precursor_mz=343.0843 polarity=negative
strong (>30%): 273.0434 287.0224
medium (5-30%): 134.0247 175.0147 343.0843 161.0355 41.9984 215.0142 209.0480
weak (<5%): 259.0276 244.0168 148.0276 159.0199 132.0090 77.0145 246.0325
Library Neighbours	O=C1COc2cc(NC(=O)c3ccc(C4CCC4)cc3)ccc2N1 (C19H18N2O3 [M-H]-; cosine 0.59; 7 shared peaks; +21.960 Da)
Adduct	[M-H]-
Neutral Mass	344.0928
Formula	C18H17ClN2O3
Precursor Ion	C18H16ClN2O3-
Fragments	287.0224 C14H8ClN2O3-, 273.0434 C14H10ClN2O2-, 134.0247 C7H4NO2-
Smiles	CC1(C)COc2cc(NC(=O)c3cccc(Cl)c3)ccc2NC1=O
Instrument	Orbitrap ID-X, MSn scans merged into one pseudo-MS2
Collision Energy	stepped or merged NCE 20/30/40/60
